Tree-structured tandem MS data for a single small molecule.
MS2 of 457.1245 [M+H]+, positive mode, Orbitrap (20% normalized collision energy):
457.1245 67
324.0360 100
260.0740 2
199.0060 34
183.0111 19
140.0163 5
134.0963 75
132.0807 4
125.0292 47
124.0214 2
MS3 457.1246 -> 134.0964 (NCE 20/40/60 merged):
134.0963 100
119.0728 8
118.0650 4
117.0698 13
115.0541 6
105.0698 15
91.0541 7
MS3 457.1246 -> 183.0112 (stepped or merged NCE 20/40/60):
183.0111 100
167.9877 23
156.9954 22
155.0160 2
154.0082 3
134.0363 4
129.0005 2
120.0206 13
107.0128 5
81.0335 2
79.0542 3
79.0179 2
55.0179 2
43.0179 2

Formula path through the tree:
C23H25N2O4S2+ -(C14H13NO4S2)-> C9H12N+
C23H25N2O4S2+ -(C15H18N2OS)-> C8H7O3S+
formula	C23H24N2O4S2
smiles	O=S(=O)(NCC(c1ccsc1)N1CCc2ccccc2C1)c1ccc2c(c1)OCCO2
